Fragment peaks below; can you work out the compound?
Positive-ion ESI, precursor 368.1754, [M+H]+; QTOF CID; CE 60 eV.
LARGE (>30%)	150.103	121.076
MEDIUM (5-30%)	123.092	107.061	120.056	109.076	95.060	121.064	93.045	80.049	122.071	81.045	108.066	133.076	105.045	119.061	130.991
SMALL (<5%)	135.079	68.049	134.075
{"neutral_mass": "367.1678", "precursor_ion": "C16H26N5O3S+", "fragments": "150.103 C8H12N3+, 123.092 C7H11N2+, 121.076 C7H9N2+", "formula": "C16H25N5O3S", "rdbe": "7", "groups": "sulfonamide, morpholine, imidazole, pyrazole", "smiles": "CCn1cc(C2CN(S(=O)(=O)c3cn(CC(C)C)cn3)CCO2)cn1"}
